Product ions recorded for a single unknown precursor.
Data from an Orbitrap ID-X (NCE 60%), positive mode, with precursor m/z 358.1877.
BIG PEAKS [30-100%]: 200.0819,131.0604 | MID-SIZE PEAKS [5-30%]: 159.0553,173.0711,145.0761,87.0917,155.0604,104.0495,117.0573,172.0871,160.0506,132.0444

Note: [M+H]+ assumed; M = 358.1877 - 1.0073 = 357.1804 Da.
Filtering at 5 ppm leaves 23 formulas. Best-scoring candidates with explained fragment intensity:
C10H25ClFN9O2 +0.1 ppm, 44%
C18H23N5O3 +0.9 ppm, 100%
C12H24N9O2P +3.8 ppm, 59%
C18H23N5O3 accounts for the largest share of fragment intensity and is selected (+0.9 ppm, RDBE 10).
So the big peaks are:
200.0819 C11H10N3O+, loss of C7H14N2O2
173.0711 C10H9N2O+, loss of C8H15N3O2
172.0871 C10H10N3+, loss of C8H14N2O3
159.0553 C9H7N2O+, loss of C9H17N3O2
155.0604 C10H7N2+, loss of C8H17N3O3
145.0761 C9H9N2+, loss of C9H15N3O3
131.0604 C8H7N2+, loss of C10H17N3O3
104.0495 C7H6N+, loss of C11H18N4O3
87.0917 C4H11N2+, loss of C14H13N3O3
ID: Cc1ccn(-c2ccccc2NC(=O)N2CCN(C(=O)C(C)O)CC2)n1  FORMULA: C18H23N5O3
